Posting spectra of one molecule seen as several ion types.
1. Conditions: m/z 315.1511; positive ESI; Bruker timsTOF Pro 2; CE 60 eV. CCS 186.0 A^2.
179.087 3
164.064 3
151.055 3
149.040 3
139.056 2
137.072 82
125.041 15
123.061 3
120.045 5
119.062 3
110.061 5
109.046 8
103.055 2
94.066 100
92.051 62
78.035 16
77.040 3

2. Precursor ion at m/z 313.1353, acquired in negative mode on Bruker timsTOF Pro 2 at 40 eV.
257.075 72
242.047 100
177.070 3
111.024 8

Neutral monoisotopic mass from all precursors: 314.1438 from 315.1511 as [M+H]+, 314.1426 from 313.1353 as [M-H]-.
- Molecular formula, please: C18H19FN2O2
- What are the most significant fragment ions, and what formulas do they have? from the [M+H]+ precursor, 151.055 C9H8FO+; 125.041 C7H6FO+; 109.046 C7H6F+
- Any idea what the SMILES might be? Cc1cncc(C(=O)NC2CC(C)(C)Oc3cc(F)ccc32)c1
- Name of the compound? N-(7-fluoro-2,2-dimethyl-3,4-dihydro-2H-1-benzopyran-4-yl)-5-methylpyridine-3-carboxamide
